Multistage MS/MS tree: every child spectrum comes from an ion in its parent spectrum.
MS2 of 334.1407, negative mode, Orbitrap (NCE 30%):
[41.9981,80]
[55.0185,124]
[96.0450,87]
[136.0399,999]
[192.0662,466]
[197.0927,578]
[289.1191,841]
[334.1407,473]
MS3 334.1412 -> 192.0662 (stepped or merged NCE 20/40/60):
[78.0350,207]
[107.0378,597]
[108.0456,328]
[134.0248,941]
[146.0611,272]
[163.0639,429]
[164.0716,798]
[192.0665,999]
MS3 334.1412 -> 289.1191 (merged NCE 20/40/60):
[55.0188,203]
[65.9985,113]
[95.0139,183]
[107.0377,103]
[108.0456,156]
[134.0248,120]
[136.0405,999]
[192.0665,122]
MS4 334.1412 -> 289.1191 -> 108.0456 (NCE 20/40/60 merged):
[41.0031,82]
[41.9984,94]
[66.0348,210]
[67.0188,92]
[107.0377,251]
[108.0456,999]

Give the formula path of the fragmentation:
C16H20N3O5- -(C6H10N2O2)-> C10H10NO3-
C16H20N3O5- -(CH3NO)-> C15H17N2O4- -(C9H11NO3)-> C6H6NO-
Fragmented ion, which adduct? [M-H]-. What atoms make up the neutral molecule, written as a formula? C16H21N3O5. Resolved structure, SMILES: N1(C(C)C(=O)Nc2ccc3c(c2)OCO3)CCCC(O)(C(N)=O)C1.
